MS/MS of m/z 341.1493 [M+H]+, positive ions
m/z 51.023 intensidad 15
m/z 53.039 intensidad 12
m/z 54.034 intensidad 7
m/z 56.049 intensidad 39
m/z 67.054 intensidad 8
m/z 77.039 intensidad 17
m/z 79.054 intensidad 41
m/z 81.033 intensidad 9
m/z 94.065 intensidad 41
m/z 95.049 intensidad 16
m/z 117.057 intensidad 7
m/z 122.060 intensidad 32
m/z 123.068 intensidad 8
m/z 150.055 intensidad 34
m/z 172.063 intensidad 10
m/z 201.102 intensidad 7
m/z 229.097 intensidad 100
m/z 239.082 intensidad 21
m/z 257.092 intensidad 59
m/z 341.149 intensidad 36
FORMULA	C19H20N2O4
FRAGMENTS	257.092 C14H13N2O3+, 229.097 C13H13N2O2+, 150.055 C8H8NO2+, 122.060 C7H8NO+, 94.065 C6H8N+
SMILES	CCc1cc(C(=O)Nc2ccc3c(c2)OC2(CCCC2)O3)cc(=O)[nH]1
INSTRUMENT	Orbitrap ID-X, MSn scans merged into one pseudo-MS2
COLLISION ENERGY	stepped or merged NCE 20/40/45/60
